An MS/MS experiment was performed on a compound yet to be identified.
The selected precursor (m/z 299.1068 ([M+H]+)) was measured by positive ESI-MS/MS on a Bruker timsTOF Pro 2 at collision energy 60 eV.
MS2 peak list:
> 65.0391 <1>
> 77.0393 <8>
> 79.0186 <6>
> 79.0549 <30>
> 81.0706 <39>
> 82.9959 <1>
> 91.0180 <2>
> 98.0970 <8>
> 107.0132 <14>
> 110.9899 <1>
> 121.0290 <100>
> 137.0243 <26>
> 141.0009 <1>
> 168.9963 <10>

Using [M+H]+, the arithmetic 299.1068 - 1.0073 gives 298.0995 Da for M.
Taking C13H18N2O4S from the 42 candidates at 10 ppm (+2.7 ppm error, RDBE 6).
The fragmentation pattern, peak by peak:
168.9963 C7H5O3S+, loss of C6H14N2O
121.0290 C7H5O2+, loss of C6H14N2O2S
107.0132 C6H3O2+, loss of C7H16N2O2S
81.0706 C6H9+, loss of C7H10N2O4S
79.0549 C6H7+, loss of C7H12N2O4S
So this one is N-[(1R,2R)-2-aminocyclohexyl]-1,3-dioxaindane-5-sulfonamide, C13H18N2O4S, with SMILES NC1CCCCC1NS(=O)(=O)c1ccc2c(c1)OCO2.
